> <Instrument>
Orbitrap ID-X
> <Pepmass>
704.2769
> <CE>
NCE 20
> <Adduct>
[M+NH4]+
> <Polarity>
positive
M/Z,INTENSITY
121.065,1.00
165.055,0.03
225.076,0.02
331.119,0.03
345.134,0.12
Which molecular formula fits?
C31H42O17
Which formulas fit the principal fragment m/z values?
345.134 C19H21O6+; 165.055 C9H9O3+; 121.065 C8H9O+
Ring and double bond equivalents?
11
What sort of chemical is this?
Lipids and lipid-like molecules > Prenol lipids > Terpene glycosides
NPClassifier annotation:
Terpenoids / Monoterpenoids
Functional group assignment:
ester, phenol, alcohol, methoxy, glycoside, benzene ring
Which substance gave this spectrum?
Excelside b
SMILES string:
CC=C1C(OC2OC(COC3OC(CO)C(O)C(O)C3O)C(O)C(O)C2O)OC=C(C(=O)OC)C1CC(=O)OCCc1ccc(O)cc1
Known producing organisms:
Fraxinus excelsior, Fraxinus angustifolia
